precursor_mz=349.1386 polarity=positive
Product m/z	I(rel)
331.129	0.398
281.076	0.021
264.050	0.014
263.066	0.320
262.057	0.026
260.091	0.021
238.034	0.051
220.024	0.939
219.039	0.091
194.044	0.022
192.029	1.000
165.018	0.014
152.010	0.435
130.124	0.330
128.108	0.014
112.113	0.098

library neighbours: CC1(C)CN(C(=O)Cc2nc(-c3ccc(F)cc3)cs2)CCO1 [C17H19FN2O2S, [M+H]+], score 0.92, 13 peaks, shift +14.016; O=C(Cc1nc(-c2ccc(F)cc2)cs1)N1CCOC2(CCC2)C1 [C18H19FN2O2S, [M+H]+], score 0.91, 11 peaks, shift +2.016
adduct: [M+H]+
candidate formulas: C12H27Cl2FN4S (-1.2 ppm), C18H21FN2O2S (+1.6 ppm), C17H20N2O6 (-2.3 ppm), C23H18F2O (-3.6 ppm), C8H22F2N8OS2 (-3.7 ppm); 87 CHNOPSFCl formulas within 10 ppm
formula: C18H21FN2O2S
fragments: 331.129 C18H20FN2OS+; 263.066 C13H12FN2OS+; 220.024 C11H7FNOS+; 219.039 C11H8FN2S+; 192.029 C10H7FNS+; 130.124 C7H16NO+; 112.113 C7H14N+
rdbe: 9
smiles: CCC1(C)CN(C(=O)Cc2nc(-c3ccc(F)cc3)cs2)CCO1
instrument: Bruker timsTOF Pro 2
collision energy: 40 eV
ccs: 186.0
